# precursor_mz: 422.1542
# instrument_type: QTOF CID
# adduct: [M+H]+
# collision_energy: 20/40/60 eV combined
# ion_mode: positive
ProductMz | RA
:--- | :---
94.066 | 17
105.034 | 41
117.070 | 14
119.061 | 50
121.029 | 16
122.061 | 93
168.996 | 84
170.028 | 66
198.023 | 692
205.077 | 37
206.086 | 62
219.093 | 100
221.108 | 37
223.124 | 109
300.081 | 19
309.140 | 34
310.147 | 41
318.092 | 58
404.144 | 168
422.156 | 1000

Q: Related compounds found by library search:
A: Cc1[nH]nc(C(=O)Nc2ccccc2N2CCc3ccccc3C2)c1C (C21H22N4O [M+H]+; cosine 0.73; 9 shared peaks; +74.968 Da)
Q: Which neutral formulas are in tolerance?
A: C10H22F3N9O4S (+0.4 ppm), C23H23N3O3S (+2.2 ppm), C21H20FN7S (-3.7 ppm), C18H23F4N3O2S (+5.3 ppm), C17H34Cl2FNOS2 (+6.3 ppm); 172 CHNOPSFCl formulas within 10 ppm
Q: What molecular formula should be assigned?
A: C23H23N3O3S
Q: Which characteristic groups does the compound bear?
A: amide, aniline nitrogen, sulfonamide, benzene ring
Q: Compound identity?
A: 3-(methylsulfamoyl)-N-[2-(1,2,3,4-tetrahydroisoquinolin-2-yl)phenyl]benzamide
Q: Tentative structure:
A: CNS(=O)(=O)c1cccc(C(=O)Nc2ccccc2N2CCc3ccccc3C2)c1
